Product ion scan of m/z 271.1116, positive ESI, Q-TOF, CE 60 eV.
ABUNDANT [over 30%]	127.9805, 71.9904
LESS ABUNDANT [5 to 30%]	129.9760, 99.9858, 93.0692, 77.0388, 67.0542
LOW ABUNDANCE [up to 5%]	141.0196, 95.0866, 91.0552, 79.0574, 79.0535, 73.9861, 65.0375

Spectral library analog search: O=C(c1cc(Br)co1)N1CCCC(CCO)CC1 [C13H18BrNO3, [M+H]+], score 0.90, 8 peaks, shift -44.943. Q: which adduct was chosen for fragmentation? [M+H]+. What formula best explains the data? C12H18N2O3S. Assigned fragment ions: 127.9805 C4H2NO2S+, 99.9858 C3H2NOS+, 93.0692 C7H9+, 71.9904 C2H2NS+, 67.0542 C5H7+. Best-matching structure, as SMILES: CN(C(=O)c1csc(=O)[nH]1)C1CCC(CO)CC1.
